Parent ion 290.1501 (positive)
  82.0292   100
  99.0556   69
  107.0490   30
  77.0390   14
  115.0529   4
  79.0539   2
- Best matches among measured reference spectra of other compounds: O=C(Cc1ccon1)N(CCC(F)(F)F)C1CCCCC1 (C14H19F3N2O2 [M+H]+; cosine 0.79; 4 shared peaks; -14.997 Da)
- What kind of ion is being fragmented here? [M+H]+
- What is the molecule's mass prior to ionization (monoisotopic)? 289.1426
- Which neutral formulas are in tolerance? C15H19N3O3 (+0.6 ppm), C8H19N9OS (-1.7 ppm), C13H24NO4P (-5.1 ppm); 20 CHNOPSFCl formulas within 10 ppm
- What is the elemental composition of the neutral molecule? C15H19N3O3
- Write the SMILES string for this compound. Cc1cc(NC(=O)NC(C)CCc2ccc(O)cc2)on1
- Which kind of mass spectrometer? Bruker timsTOF Pro 2
- Energy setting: 60 eV
- CCS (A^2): 165.3
